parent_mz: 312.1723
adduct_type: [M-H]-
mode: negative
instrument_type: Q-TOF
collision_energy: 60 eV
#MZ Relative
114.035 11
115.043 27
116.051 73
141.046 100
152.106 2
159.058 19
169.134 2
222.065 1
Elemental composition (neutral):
C18H23N3O2
What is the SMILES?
CCNC(=O)C1(NC(=O)c2ccc3cc[nH]c3c2)CCCCC1
